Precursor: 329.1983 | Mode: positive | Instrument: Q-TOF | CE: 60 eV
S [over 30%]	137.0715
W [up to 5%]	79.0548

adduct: [M+H]+
candidate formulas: C11H24N10S (+1.3 ppm), C18H24N4O2 (+3.3 ppm), C14H29FO7 (+3.9 ppm), C10H28N6O4S (+5.3 ppm); 27 CHNOPSFCl formulas within 10 ppm
formula: C18H24N4O2
smiles: COc1ccccc1N1CCN(C(=O)c2c(C)nn(C)c2C)CC1
name: 1-(2-methoxyphenyl)-4-(1,3,5-trimethyl-1H-pyrazole-4-carbonyl)piperazine
